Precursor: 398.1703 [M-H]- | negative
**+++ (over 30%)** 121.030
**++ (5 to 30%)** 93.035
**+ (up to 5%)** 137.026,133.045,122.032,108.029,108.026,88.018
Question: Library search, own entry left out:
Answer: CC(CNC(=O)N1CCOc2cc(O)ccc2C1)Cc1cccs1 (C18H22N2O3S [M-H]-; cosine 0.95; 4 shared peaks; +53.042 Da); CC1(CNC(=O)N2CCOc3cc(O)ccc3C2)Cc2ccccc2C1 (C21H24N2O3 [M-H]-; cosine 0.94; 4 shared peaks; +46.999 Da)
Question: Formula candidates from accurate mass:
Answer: C19H24F3N3O3 (+1.5 ppm), C16H33NO6S2 (+6.6 ppm), C15H20F3N9O (+8.2 ppm), C24H24F3NO (-8.6 ppm); 91 CHNOPSFCl formulas within 10 ppm
Question: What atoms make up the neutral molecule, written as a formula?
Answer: C19H24F3N3O3
Question: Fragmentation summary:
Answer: 121.030 C7H5O2-
Question: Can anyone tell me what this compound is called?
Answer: 5-({3-[3,5-dimethyl-1-(2,2,2-trifluoroethyl)-1H-pyrazol-4-yl]morpholin-4-yl}methyl)-2-methoxyphenol
Question: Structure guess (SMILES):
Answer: C(c1ccc(OC)c(O)c1)N1CCOCC1c1c(C)nn(CC(F)(F)F)c1C
Question: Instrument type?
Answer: Bruker timsTOF Pro 2
Question: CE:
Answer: 60 eV
Question: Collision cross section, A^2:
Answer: 185.6
